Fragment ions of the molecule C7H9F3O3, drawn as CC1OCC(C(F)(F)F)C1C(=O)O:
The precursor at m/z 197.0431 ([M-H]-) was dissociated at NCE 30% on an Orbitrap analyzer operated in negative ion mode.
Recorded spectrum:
strong, > 30 %:
83.030 113.004 [C5H2FO2-] 133.010 [C5H3F2O2-]
medium, 5–30 %:
63.024 [C5H3-] 103.036 [C5H5F2-] 111.045 [C6H7O2-] 177.037 [C7H7F2O3-] 197.043 [C7H8F3O3-]
weak, ≤ 5 %:
65.003 [C4HO-] 67.018 [C4H3O-] 93.034 [C6H5O-] 113.040 [C6H6FO-] 133.046 [C6H7F2O-] 153.016 [C5H4F3O2-]
